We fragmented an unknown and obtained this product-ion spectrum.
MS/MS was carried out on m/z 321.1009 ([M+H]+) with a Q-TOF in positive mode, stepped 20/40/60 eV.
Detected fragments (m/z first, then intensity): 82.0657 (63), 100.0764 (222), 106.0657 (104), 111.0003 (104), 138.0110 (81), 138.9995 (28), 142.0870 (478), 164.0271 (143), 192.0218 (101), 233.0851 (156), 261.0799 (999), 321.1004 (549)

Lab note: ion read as [M+H]+, so M = 321.1009 - 1.0073 = 320.0936 Da.
formula_candidates=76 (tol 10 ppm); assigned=C16H17ClN2O3; error=+2.7 ppm; rdbe=9
Explained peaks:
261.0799 C14H14ClN2O+, loss of acetic acid (C2H4O2)
233.0851 C13H14ClN2+, loss of C3H4O3
192.0218 C10H7ClNO+, loss of C6H11NO2
164.0271 C9H7ClN+, loss of C7H11NO3
142.0870 C7H12NO2+, loss of C9H6ClNO
111.0003 C6H4Cl+, loss of C10H14N2O3
106.0657 C7H8N+, loss of C9H10ClNO3
100.0764 C5H10NO+, loss of C11H8ClNO2
82.0657 C5H8N+, loss of C11H10ClNO3
Fragment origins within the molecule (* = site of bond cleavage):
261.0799 *C1CCCN1Cc1cc(-c2ccc(Cl)cc2)no1
192.0218 *Cc1cc(-c2ccc(Cl)cc2)no1
142.0870 *CN1CCCC1CC(=O)O
111.0003 *c1ccc(Cl)cc1
Pretty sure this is 2-(1-{[3-(4-chlorophenyl)-1,2-oxazol-5-yl]methyl}pyrrolidin-2-yl)acetic acid, C16H17ClN2O3, SMILES O=C(O)CC1CCCN1Cc1cc(-c2ccc(Cl)cc2)no1.
